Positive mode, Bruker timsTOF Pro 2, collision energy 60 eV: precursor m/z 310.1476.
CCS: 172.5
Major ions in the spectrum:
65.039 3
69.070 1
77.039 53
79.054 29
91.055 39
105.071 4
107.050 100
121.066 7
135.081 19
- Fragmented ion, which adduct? [M+H]+
- Identify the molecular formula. C16H23NO3S
- Candidate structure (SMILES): CCOc1cccc(CNC(=O)CS(=O)C2CCCC2)c1
